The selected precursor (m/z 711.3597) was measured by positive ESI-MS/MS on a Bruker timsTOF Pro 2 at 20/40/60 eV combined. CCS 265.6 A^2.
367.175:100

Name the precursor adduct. [2M+Na]+
What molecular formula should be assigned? C18H24N4O3
